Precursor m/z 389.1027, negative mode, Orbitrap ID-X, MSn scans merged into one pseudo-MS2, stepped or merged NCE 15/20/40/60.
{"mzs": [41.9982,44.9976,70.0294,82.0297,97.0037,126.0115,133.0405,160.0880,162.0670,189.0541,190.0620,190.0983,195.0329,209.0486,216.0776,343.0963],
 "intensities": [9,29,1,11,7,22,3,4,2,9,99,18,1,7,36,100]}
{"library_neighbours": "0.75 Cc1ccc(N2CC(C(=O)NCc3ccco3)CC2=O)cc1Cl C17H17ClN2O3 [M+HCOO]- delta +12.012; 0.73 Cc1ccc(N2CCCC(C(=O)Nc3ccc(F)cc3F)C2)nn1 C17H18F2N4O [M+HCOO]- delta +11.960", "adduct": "[M+HCOO]-", "neutral_mass": "344.1040", "candidate_formulas": "C17H17ClN4O2 (+1.4 ppm), C17H25ClOS2 (+2.8 ppm), C15H22ClN2O3P (-3.4 ppm); 48 CHNOPSFCl formulas within 5 ppm", "formula": "C17H17ClN4O2", "diagnostic_ions": "41.9982 = cyanate", "smiles": "c1ncccc1CNC(=O)CN1CCN(c2cccc(Cl)c2)C1=O"}
